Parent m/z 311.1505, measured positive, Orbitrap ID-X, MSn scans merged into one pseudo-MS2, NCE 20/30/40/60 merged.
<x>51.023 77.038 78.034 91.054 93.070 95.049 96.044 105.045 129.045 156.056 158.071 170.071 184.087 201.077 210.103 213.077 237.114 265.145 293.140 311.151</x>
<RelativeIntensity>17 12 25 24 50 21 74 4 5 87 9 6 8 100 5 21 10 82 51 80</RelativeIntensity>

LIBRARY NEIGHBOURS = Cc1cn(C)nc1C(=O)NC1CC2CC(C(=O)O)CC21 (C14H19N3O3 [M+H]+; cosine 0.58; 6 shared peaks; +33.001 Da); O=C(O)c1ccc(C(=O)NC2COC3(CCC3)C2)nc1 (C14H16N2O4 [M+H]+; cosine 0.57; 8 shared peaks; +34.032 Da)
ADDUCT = [M+H]+
CANDIDATE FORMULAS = C17H18N4O2 (+0.8 ppm), C14H27FO2S2 (-1.4 ppm), C14H22ClF3N2 (+2.8 ppm); 16 CHNOPSFCl formulas within 5 ppm
FORMULA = C17H18N4O2
FRAGMENTS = 293.140 C17H17N4O+; 265.145 C16H17N4+; 201.077 C10H9N4O+; 156.056 C9H6N3+; 96.044 C5H6NO+
SMILES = C(=O)(c1ccnc(-c2ccccn2)n1)N1CCC2CCC(O)C21
